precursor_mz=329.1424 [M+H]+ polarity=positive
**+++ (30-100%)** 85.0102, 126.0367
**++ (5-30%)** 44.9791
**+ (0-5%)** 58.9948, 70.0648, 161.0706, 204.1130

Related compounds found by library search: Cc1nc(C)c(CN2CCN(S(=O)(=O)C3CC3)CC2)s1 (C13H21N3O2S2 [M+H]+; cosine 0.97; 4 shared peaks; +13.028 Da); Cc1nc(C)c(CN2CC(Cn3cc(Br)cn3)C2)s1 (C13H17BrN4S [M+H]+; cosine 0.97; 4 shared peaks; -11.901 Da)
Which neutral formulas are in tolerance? C17H20N4OS (-2.0 ppm), C16H24O5S (+2.1 ppm), C14H26F2O2S2 (+2.7 ppm), C11H25ClN4O3S (+4.7 ppm); 23 CHNOPSFCl formulas within 5 ppm
From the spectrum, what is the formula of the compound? C17H20N4OS
Formula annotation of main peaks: 126.0367 C6H8NS+
Deduced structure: Cc1nc(C)c(CN2CCN(c3nc4ccccc4o3)CC2)s1
What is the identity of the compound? 2-{4-[(2,4-dimethyl-1,3-thiazol-5-yl)methyl]piperazin-1-yl}-1,3-benzoxazole
Instrument: Orbitrap ID-X
Which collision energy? NCE 60
